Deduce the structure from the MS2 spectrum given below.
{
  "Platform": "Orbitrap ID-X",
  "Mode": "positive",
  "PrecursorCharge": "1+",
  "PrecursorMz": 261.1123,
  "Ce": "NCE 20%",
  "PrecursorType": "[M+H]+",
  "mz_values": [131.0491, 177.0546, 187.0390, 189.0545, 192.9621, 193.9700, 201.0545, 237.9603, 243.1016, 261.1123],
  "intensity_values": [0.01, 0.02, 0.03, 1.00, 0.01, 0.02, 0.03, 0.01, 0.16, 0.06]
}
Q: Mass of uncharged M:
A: 260.1049
Q: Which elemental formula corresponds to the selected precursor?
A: C15H17O4+
Q: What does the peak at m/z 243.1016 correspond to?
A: C15H15O3+
Q: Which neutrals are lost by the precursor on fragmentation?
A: H2O (water) to 243.1016
Q: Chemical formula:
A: C15H16O4
Q: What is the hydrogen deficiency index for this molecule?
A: 8
Q: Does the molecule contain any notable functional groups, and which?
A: ketone; methoxy; benzene ring
Q: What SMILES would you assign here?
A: COc1ccc2ccc(=O)oc2c1CC(=O)C(C)C
Q: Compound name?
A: Isomeranzin
Q: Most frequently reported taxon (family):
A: Rutaceae
